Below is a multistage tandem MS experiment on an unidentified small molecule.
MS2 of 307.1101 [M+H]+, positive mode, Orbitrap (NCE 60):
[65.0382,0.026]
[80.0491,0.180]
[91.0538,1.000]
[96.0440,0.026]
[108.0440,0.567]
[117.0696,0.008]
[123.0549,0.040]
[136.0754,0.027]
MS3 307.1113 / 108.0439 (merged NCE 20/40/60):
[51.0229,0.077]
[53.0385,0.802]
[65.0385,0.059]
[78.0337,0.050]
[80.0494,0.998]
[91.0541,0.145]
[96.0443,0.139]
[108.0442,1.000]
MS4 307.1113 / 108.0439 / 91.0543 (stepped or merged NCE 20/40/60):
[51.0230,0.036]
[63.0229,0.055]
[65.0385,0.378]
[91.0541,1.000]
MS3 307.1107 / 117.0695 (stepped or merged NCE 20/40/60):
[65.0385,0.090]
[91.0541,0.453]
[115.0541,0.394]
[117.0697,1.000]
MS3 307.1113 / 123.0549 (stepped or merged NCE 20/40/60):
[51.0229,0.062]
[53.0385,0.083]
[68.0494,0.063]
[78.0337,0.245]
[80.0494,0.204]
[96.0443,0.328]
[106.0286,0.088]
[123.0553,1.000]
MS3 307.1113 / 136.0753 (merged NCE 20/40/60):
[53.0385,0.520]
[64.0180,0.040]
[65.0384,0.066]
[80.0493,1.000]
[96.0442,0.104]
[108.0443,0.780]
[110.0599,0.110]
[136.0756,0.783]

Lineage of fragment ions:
C15H19N2O3S+, minus C9H13NO2S gives C6H6NO+
C15H19N2O3S+, minus C9H12O2S gives C6H7N2O+
C15H19N2O3S+, minus C7H9NO2S gives C8H10NO+
Formula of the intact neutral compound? C15H18N2O3S
SMILES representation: CCOc1ncccc1CNS(=O)(=O)Cc1ccccc1
Structure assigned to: N-[(2-ETHOXYPYRIDIN-3-YL)METHYL]-1-PHENYLMETHANESULFONAMIDE
